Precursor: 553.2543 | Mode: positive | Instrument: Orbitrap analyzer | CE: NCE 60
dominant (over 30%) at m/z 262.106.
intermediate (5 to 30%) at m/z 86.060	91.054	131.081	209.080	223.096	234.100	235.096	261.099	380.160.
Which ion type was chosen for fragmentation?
[M+Na]+
Which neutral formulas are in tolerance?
C16H39ClF4N10OS (-0.5 ppm), C30H30N10 (-0.8 ppm), C29H42F4S2 (-2.5 ppm); 136 CHNOPSFCl formulas within 5 ppm
Formula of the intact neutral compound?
C30H30N10
Interpreted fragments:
380.160 C20H19N7Na+; 235.096 C12H12N4Na+; 223.096 C11H12N4Na+; 209.080 C10H10N4Na+; 91.054 C7H7+
Which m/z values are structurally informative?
91.054 = benzyl/tropylium
Which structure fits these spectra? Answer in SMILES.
c1ccc(Cn2cc(CN(Cc3cn(Cc4ccccc4)nn3)Cc3cn(Cc4ccccc4)nn3)nn2)cc1
